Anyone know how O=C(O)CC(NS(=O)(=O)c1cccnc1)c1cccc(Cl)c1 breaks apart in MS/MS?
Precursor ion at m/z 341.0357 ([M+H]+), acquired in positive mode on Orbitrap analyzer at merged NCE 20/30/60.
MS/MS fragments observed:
Peak m/z           relative abundance Ion
========================================================
43.0179            6                  C2H3O+
68.0492            4
78.0336            6                  C5H4N+
79.0414            51                 C5H5N+
80.0493            2                  C5H6N+
95.0489            7
96.0442            23
111.0313           5
113.0151           17                 C6H6Cl+
141.0102           54
159.0223           100                C5H7N2O2S+
183.0209           4                  C9H8ClO2+
185.0018           3
198.0318           6                  C9H9ClNO2+
281.0152           12                 C12H10ClN2O2S+
341.0354           24                 C14H14ClN2O4S+
